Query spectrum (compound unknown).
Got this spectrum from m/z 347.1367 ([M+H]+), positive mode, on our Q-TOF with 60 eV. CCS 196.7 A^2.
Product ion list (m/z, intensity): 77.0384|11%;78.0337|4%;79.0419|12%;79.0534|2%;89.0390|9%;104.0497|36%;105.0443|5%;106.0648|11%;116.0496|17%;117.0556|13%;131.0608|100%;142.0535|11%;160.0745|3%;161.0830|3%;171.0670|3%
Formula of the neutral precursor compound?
C17H14N8O
Structure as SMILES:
O=C(Cc1ccc(-n2cnnn2)cc1)Nc1cc(-c2ccncc2)n[nH]1
